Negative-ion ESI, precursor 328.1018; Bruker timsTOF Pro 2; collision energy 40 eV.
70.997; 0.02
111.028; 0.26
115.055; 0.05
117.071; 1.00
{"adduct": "[M-H]-", "candidate_formulas": "C18H19NO3S (+1.6 ppm), C8H17F2N7O3S (+2.8 ppm), C13H26Cl2NO2P (+3.8 ppm), C14H15N7OS (+9.7 ppm); 58 CHNOPSFCl formulas within 10 ppm", "formula": "C18H19NO3S", "name": "rac-(3R,4R)-1-(4,5-dimethylthiophene-2-carbonyl)-4-phenylpyrrolidine-3-carboxylic acid", "smiles": "Cc1cc(C(=O)N2CC(C(=O)O)C(c3ccccc3)C2)sc1C"}
